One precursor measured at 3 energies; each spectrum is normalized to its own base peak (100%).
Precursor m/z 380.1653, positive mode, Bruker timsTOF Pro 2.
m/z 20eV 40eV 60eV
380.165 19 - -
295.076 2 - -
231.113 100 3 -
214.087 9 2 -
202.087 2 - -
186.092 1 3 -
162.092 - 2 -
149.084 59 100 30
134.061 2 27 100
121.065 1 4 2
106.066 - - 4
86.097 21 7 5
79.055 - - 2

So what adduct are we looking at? [M+H]+. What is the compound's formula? C18H25N3O4S. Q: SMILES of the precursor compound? COc1ccc(C(CNS(=O)(=O)Cc2ccon2)N2CCCCC2)cc1.
